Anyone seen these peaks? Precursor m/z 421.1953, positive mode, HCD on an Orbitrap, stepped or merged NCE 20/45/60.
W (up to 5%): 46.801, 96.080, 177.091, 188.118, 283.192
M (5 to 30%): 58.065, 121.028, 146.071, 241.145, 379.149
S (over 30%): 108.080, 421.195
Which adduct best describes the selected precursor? [M+H]+. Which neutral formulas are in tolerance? C20H23F3N6O (-1.2 ppm), C23H22F2N6 (+1.5 ppm), C18H32ClF3O5 (-2.4 ppm); 70 CHNOPSFCl formulas within 5 ppm. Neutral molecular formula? C20H23F3N6O. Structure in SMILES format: CC(C)n1c(N2CC3CN(Cc4nnc(C(F)(F)F)o4)CC3C2)nc2ccccc21.
